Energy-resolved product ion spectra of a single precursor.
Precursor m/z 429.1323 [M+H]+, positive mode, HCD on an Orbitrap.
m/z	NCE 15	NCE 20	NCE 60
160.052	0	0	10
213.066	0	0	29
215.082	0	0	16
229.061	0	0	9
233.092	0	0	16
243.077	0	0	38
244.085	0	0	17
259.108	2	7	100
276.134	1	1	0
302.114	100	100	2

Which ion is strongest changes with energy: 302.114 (C15H16N3O4+) at the low end, 259.108 (C14H15N2O3+) at the high end.
{"fragments": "302.114 C15H16N3O4+; 259.108 C14H15N2O3+; 243.077 C13H11N2O3+; 233.092 C12H13N2O3+; 215.082 C12H11N2O2+; 213.066 C12H9N2O2+", "formula": "C21H21ClN4O4", "smiles": "COc1ccc(-c2ccc(=O)n(CCNC(=O)Nc3ccccc3Cl)n2)cc1OC"}
